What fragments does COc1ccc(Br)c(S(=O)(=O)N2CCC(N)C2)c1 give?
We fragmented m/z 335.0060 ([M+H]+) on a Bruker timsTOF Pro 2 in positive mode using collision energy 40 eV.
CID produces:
70.066 2 C4H8N+
77.038 3 C6H5+
78.047 20 C6H6+
85.076 3 C4H9N2+
124.051 3
154.949 31 C6H4Br+
156.965 8 C6H6Br+
169.936 45 C6H3BrO+
184.960 100 C7H6BrO+
